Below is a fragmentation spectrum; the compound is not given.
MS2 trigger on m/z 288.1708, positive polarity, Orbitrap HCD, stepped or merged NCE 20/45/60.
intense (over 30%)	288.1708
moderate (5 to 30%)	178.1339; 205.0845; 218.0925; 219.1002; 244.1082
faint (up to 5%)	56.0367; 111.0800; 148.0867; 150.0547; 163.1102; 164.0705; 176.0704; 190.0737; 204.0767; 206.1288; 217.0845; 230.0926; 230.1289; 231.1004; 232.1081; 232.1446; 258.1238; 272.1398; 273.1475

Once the [M+H]+ adduct is accounted for, M = 288.1708 - 1.0073 = 287.1635 Da.
Mass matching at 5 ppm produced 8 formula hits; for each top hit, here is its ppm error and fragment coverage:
C7H23FN7O2P +0.1 ppm, 65%
C8H23ClFN7O -0.5 ppm, 46%
C16H21N3O2 +0.5 ppm, 99%
Formula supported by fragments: C16H21N3O2, +0.5 ppm, RDBE 8.
MS2 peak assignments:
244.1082 C13H14N3O2+, loss of C3H8
219.1002 C11H13N3O2+, loss of C5H9
218.0925 C11H12N3O2+, loss of C5H10
205.0845 C10H11N3O2+, loss of C6H11
148.0867 C8H10N3+, loss of C8H12O2
Note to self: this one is C1CCCCCc2nnc(-c3ccc(OC)cc3OC)n21, C16H21N3O2.
